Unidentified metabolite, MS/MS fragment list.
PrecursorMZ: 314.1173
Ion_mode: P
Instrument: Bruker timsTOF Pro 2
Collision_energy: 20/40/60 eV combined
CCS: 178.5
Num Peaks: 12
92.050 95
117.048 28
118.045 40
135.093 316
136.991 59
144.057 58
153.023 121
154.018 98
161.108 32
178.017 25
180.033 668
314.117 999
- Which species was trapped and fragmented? [M+H]+
- From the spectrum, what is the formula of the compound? C16H16ClN5
- Connectivity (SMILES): Cc1ccnc(N2CCN(c3ncc(C#N)cc3Cl)CC2)c1
